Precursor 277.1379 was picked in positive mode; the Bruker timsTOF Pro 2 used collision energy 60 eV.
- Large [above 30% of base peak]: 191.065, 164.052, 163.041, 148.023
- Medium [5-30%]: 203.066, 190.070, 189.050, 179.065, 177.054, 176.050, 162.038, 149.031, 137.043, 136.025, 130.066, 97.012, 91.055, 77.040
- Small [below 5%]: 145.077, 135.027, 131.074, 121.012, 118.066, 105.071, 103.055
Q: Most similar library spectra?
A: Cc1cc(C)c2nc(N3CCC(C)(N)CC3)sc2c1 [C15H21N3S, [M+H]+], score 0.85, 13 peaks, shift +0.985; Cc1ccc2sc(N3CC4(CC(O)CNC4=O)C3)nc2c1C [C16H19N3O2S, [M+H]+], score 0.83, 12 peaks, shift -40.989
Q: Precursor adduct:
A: [M+H]+
Q: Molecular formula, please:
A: C15H20N2OS
Q: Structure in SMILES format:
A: Cc1ccc2sc(N3CCC(CO)CC3)nc2c1C
